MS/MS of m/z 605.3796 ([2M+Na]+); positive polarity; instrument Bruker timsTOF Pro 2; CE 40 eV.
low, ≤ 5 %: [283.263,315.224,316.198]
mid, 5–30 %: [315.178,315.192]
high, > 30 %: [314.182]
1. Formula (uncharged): C16H25N3O2
